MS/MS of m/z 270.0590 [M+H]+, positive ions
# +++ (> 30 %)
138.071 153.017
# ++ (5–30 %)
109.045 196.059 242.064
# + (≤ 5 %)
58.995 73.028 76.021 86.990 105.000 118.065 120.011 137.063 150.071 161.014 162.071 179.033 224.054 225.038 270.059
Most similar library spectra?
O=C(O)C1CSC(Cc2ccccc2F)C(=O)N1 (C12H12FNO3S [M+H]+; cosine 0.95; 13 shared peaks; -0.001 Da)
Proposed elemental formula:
C12H12FNO3S
Give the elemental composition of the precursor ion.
C12H13FNO3S+
Fragmentation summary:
242.064 C11H13FNO2S+, 196.059 C10H11FNS+, 161.014 C5H7NO3S+, 153.017 C8H6FS+, 138.071 C8H9FN+, 109.045 C7H6F+, 76.021 C2H6NS+, 73.028 C3H5O2+
From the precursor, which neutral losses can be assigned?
CO (carbon monoxide) to 242.064
Fingerprint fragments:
109.045 = fluorobenzyl
Determine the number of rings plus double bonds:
7
Does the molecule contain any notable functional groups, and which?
carboxylic acid, lactam, thioether, benzene ring, aryl fluoride
Which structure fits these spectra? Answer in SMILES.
O=C(O)C1CSC(Cc2ccc(F)cc2)C(=O)N1
Instrument:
Orbitrap ID-X
CE:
30% (normalized)
